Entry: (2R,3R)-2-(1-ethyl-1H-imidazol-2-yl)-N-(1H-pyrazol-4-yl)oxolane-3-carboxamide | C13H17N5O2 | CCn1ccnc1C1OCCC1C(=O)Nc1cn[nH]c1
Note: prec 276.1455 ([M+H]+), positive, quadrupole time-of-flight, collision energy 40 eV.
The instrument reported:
167.119, 999 C9H15N2O+
121.077, 651 C7H9N2+
137.108, 558 C8H13N2+
149.108, 550 C9H13N2+
162.068, 514 C8H8N3O+
193.098, 482 C10H13N2O2+
125.072, 392 C6H9N2O+
136.100, 326 C8H12N2+
134.072, 212 C7H8N3+
147.093, 205 C9H11N2+
119.061, 193 C7H7N2+
135.092, 188 C8H11N2+
97.029, 154 C5H5O2+
123.056, 150 C6H7N2O+
109.077, 140 C6H9N2+
163.083, 132
165.103, 130 C9H13N2O+
97.077, 128 C5H9N2+
175.087, 121 C10H11N2O+
82.053, 102 C4H6N2+
Ion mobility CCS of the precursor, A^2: 165.5
